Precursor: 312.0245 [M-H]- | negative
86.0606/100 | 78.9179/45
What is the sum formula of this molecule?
C13H16BrNO3
Fragmentation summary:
86.0606 C4H8NO-; 78.9179 Br-
The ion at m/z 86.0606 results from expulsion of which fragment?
C9H7BrO2
Peaks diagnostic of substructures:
78.9179 = bromide
Which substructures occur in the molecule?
carboxylic acid, amide, benzene ring, aryl bromide
Translate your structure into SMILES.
CC(C)C(=O)NC(CC(=O)O)c1cccc(Br)c1
Which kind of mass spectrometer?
Bruker timsTOF Pro 2
CE:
60 eV
CCS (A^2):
167.5
